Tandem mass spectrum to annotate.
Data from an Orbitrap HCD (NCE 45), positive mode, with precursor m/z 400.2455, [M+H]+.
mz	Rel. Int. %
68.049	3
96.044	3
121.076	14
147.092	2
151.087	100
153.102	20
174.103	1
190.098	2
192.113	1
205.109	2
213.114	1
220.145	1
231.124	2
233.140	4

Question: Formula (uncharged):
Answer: C20H29N7O2
Question: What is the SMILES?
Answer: CNC(=O)c1nc(C)c(C)c(N2CCC(NCc3nn(C)c4c3COCC4)C2)n1
